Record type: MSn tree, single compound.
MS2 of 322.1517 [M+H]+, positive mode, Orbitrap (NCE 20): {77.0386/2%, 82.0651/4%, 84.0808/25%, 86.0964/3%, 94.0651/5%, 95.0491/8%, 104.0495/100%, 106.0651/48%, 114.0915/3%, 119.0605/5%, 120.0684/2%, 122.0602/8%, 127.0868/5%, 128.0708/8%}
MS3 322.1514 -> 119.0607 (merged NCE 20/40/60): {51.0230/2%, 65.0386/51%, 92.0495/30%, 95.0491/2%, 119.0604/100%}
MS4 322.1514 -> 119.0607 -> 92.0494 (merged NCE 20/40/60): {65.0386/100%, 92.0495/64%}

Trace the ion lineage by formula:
C14H20N5O4+ -(C7H13N3O4)-> C7H7N2+ -(CHN)-> C6H6N+
Proposed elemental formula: C14H19N5O4. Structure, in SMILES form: [N-]=[N+]=Nc1ccccc1COC(=O)NCCCCC(N)C(=O)O.
